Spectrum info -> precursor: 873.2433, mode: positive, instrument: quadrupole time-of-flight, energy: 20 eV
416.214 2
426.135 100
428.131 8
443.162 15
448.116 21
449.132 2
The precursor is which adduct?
[2M+Na]+
MONOISOTOPIC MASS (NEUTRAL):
425.1272
What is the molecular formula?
C21H22F3NO3S
